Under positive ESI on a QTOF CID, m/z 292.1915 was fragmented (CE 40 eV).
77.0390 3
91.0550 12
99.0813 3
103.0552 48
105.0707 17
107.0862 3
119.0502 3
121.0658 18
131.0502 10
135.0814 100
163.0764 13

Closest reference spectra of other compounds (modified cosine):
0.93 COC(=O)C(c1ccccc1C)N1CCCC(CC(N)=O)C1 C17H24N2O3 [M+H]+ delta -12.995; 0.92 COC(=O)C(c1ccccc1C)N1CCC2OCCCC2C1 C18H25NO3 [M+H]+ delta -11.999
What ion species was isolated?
[M+H]+
From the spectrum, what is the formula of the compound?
C17H25NO3
Connectivity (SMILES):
COC(=O)C(c1ccccc1C)N(C)CC1CCOCC1
Structure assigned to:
methyl 2-{methyl[(oxan-4-yl)methyl]amino}-2-(2-methylphenyl)acetate
